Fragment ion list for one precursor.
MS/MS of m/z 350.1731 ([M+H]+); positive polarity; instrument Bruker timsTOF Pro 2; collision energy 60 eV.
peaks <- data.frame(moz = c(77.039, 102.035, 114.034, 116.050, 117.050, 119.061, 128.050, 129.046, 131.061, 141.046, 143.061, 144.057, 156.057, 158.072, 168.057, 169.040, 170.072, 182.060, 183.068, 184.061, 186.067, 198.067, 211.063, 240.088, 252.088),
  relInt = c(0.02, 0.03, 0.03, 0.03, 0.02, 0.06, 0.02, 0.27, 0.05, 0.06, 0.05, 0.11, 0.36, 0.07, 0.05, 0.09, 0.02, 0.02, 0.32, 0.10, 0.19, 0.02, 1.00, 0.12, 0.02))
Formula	C18H19N7O
Name	6-{[3-(1H-imidazol-1-yl)-2-methylpropyl]amino}-1-phenyl-1H,4H,5H-pyrazolo[3,4-d]pyrimidin-4-one
Smiles	CC(CNc1nc2c(cnn2-c2ccccc2)c(=O)[nH]1)Cn1ccnc1
